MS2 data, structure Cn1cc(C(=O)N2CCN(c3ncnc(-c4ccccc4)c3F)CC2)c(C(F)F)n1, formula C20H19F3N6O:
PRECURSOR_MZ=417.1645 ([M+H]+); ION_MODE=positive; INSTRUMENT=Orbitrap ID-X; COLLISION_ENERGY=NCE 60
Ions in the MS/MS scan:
MAJOR: 159.036 228.094
MODERATE: 216.093
MINOR: 70.065 141.046 189.082
